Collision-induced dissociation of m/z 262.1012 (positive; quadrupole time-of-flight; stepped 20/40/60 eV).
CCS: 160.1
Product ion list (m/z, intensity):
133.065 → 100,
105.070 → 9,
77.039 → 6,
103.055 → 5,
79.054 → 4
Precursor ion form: [M+H]+
Possible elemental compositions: C13H15N3OS (+1.3 ppm), C7H18Cl2FN5 (+6.1 ppm), C7H17F2N3O3S (-7.5 ppm), C14H16NO2P (+7.9 ppm); 24 CHNOPSFCl formulas within 10 ppm
Give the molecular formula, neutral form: C13H15N3OS
Fragment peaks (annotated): 133.065 C9H9O+, 105.070 C8H9+, 103.055 C8H7+, 79.054 C6H7+, 77.039 C6H5+
What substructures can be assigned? benzene ring
Give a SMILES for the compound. C1Cc2cc(CNc3nnc(CC)s3)ccc2O1
